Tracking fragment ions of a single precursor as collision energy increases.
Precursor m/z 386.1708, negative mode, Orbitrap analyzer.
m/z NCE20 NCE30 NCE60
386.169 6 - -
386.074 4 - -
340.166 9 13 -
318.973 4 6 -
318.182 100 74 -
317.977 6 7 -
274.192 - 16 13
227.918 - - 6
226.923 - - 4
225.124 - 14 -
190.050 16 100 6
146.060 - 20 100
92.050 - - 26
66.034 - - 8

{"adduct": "[M+HCOO]-", "fragments": "340.166 C19H22N3O3-, 225.124 C11H17N2O3-, 190.050 C10H8NO3-, 146.060 C9H8NO-, 92.050 C6H6N-", "formula": "C19H23N3O3", "smiles": "Cc1c(OCC(=O)N2CCN(c3ccccc3)CC2)c(=O)ccn1C"}
